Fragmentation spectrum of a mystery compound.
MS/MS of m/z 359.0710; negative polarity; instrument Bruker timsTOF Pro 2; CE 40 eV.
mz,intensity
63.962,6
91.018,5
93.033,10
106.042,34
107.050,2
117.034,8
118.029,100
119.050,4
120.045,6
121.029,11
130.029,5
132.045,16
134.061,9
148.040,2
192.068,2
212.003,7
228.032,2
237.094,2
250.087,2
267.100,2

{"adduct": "[M-H]-", "formula": "C17H16N2O5S", "smiles": "CC(NS(=O)(=O)Cc1noc2ccccc12)c1ccc2c(c1)OCO2"}
